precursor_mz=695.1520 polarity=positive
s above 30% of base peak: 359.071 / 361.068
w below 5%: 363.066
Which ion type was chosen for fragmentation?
[2M+Na]+
Deduce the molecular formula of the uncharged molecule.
C15H17ClN4OS
PRECURSOR_FORMULA:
C30H34Cl2N8NaO2S2+
Instrument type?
Bruker timsTOF Pro 2
Which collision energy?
20 eV
CCS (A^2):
262.0
